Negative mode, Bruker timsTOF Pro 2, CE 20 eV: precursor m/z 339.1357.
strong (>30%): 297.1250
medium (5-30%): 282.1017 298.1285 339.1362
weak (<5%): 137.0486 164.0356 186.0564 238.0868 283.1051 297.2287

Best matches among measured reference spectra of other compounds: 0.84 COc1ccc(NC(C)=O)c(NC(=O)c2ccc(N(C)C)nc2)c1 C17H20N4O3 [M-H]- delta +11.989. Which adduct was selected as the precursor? [M-H]-. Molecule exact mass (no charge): 340.1423. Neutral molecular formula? C19H20N2O4. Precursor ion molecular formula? C19H19N2O4-. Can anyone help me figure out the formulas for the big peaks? 297.1250 C17H17N2O3-; 282.1017 C16H14N2O3-; 164.0356 C8H6NO3-. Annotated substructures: amide; methoxy; benzene ring. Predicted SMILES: COc1ccc(NC(=O)C2Cc3ccccc3N2C(C)=O)cc1OC.
